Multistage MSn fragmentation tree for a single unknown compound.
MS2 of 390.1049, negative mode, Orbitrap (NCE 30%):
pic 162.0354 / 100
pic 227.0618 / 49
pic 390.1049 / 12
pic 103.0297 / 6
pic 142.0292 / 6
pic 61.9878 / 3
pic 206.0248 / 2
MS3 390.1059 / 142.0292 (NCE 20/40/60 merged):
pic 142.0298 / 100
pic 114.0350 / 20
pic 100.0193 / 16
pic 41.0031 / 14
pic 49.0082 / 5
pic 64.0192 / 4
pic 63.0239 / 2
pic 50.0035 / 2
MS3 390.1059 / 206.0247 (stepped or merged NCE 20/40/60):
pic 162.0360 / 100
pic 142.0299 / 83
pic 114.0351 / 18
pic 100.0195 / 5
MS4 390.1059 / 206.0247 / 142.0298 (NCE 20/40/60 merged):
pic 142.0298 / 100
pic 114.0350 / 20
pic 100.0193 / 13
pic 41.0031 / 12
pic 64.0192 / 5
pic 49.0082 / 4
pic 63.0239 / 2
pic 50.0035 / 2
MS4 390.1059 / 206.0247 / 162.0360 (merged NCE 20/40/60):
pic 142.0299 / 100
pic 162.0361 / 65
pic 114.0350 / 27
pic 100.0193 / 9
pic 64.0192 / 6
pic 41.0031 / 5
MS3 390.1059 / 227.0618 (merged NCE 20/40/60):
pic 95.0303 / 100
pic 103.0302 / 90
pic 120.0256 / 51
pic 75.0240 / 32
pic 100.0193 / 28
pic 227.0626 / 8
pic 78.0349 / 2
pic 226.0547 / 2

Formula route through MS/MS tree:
C22H14F2N3O2-, minus C13H10F2N2O gives C9H4NO-
What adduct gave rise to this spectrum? [M-H]-
Identify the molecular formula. C22H15F2N3O2
Annotation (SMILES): O=C(NC(c1cccc(F)c1)c1ccccn1)c1cc(=O)[nH]c2ccc(F)cc12
